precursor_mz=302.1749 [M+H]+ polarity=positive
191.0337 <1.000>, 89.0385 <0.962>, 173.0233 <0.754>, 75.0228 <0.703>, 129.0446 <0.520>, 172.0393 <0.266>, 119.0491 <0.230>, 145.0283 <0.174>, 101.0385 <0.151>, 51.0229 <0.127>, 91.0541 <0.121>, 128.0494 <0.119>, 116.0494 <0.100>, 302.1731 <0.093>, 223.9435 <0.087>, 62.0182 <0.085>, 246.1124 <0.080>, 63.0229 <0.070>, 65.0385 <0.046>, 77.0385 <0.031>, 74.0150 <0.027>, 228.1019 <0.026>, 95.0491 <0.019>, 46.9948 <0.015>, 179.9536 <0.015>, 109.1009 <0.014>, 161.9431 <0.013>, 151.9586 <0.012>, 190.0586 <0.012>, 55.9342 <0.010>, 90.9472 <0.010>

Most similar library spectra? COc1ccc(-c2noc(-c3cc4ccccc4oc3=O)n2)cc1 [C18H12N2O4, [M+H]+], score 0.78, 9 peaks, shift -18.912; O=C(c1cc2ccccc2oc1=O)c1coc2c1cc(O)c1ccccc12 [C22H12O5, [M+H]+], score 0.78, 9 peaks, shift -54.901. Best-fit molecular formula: C18H23NO3. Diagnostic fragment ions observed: 77.0385 = phenyl. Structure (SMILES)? C(C)CCN(CCCC)C(=O)c1cc2ccccc2c(=O)o1. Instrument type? Orbitrap ID-X, MSn scans merged into one pseudo-MS2. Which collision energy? NCE 20/30/40/60 merged.
